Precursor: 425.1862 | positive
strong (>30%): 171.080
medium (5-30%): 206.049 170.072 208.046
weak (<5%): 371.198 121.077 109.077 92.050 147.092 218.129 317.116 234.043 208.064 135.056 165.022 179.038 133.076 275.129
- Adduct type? [M+H]+
- So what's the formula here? C22H25ClN6O
- Looking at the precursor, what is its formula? C22H26ClN6O+
- Inferred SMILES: Cc1cccc(NCC2CCCN2C(=O)c2nc(-n3nc(C)cc3C)ccc2Cl)n1
- Instrument: Bruker timsTOF Pro 2
- Collision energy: 60 eV
- Collision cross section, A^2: 204.9
